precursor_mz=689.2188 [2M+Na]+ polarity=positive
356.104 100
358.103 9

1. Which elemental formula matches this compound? C16H19N3O3S
2. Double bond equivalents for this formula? 9
3. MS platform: Bruker timsTOF Pro 2
4. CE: 40 eV
5. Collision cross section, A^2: 237.3
